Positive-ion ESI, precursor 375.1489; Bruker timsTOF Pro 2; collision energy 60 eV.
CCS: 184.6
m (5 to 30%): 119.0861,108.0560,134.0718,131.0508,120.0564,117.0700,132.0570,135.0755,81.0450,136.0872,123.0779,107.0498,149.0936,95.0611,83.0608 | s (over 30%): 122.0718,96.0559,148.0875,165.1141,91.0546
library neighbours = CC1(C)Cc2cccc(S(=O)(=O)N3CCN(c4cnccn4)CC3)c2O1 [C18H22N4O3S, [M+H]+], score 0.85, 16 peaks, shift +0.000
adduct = [M+H]+
formula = C18H22N4O3S
precursor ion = C18H23N4O3S+
diagnostic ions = 91.0546 = benzyl/tropylium
smiles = CC1(C)Cc2cccc(S(=O)(=O)N3CCN(c4cccnn4)CC3)c2O1
